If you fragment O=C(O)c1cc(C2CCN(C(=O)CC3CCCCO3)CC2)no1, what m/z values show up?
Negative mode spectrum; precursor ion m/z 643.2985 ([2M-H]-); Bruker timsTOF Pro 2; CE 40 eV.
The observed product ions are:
```
235.1461 → 1000
321.1475 → 513
125.0601 → 103
205.1341 → 53
151.0881 → 43
97.0667 → 28
```
